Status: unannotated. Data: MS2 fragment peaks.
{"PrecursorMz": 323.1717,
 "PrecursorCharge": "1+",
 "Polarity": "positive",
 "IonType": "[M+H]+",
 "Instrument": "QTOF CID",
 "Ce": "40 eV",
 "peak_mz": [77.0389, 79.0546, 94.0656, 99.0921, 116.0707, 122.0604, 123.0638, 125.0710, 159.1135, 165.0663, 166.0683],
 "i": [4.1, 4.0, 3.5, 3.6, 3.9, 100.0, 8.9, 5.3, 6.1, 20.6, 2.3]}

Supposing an [M+H]+ ion, M works out to 323.1717 - 1.0073 = 322.1644 Da.
Elemental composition C15H22N4O4 (+1.0 ppm, RDBE 7), picked from 28 formulas within 10 ppm.
How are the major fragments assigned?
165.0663 C8H9N2O2+, loss of C7H14N2O2
159.1135 C7H15N2O2+, loss of C8H8N2O2
125.0710 C6H9N2O+, loss of C9H14N2O3
122.0604 C7H8NO+, loss of C8H15N3O3
116.0707 C5H10NO2+, loss of C10H13N3O2
99.0921 C5H11N2+, loss of C10H12N2O4
94.0656 C6H8N+, loss of C9H15N3O4
77.0389 C6H5+, loss of C9H18N4O4
Identified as 4-(2-methoxyacetyl)-N-[(6-methoxypyridin-2-yl)methyl]piperazine-1-carboxamide (C15H22N4O4); SMILES: N(Cc1cccc(OC)n1)C(=O)N1CCN(C(=O)COC)CC1
